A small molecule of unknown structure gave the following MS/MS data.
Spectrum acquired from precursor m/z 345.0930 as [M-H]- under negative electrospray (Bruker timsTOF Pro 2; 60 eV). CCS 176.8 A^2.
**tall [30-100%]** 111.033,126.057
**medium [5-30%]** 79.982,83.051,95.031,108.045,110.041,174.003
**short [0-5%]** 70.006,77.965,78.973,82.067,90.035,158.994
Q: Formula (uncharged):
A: C14H19FN2O5S
Q: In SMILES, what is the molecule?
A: COC(=O)C(C)(C)NC(=O)CCNS(=O)(=O)c1ccc(F)cc1
